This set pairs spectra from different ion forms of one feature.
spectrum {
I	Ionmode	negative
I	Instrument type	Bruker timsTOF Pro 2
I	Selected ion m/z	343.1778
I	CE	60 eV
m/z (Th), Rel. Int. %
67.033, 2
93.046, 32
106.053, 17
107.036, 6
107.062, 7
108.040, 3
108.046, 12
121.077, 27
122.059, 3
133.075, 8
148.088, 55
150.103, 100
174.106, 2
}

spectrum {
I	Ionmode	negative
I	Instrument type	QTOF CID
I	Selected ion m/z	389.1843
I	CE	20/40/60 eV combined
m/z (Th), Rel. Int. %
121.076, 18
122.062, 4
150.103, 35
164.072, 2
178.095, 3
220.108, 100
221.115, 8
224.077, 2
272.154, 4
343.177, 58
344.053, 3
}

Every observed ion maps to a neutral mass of 344.1851 from 343.1778 as [M-H]-; 344.1861 from 389.1843 as [M+HCOO]-.
So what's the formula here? C18H24N4O3. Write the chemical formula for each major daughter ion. from the [M+HCOO]- precursor, 343.177 C18H23N4O3-, 220.108 C11H14N3O2-, 150.103 C8H12N3-, 122.062 C7H8NO-, 121.076 C7H9N2-. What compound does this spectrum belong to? 1-{2-hydroxy-3-[4-(1H-imidazol-2-yl)piperidin-1-yl]-2-methyl-3-oxopropyl}-4-methyl-1,2-dihydropyridin-2-one. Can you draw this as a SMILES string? Cc1ccn(CC(C)(O)C(=O)N2CCC(c3ncc[nH]3)CC2)c(=O)c1.
